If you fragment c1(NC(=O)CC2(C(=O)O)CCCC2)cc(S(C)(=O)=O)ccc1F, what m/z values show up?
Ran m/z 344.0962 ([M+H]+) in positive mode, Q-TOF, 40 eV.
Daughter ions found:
67.0544:0.39 (C5H7+)
81.0699:0.27 (C6H9+)
83.0855:0.33 (C6H11+)
85.0647:0.06 (C5H9O+)
109.0652:0.22 (C7H9O+)
111.0483:1.00
127.0760:0.15 (C7H11O2+)
154.0681:0.08
188.0181:0.90 (C7H7FNO2S+)
190.0338:0.46 (C7H9FNO2S+)
203.0619:0.36
216.0128:0.78 (C8H7FNO3S+)
232.0445:0.34 (C9H11FNO3S+)
256.0807:0.92 (C12H15FNO2S+)
258.0761:0.10
298.0904:0.23 (C14H17FNO3S+)
Ion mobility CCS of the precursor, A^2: 182.5
